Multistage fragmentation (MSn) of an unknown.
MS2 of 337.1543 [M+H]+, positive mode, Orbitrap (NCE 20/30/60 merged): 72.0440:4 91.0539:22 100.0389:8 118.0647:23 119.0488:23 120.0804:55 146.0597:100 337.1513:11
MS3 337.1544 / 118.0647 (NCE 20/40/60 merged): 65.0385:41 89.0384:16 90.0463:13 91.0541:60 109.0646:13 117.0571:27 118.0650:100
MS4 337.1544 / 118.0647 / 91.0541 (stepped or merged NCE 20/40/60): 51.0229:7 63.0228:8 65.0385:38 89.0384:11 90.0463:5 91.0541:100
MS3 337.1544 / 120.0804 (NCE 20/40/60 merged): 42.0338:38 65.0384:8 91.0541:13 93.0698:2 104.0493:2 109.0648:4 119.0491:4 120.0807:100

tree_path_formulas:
C20H21N2O3+, minus C12H13NO3 gives C8H8N+, minus CHN gives C7H7+
C20H21N2O3+, minus C12H11NO3 gives C8H10N+
Candidate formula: C20H20N2O3
Putative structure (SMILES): C1c2ccccc2CN1C(=O)C1OCC(=O)N(C)C1c1ccccc1
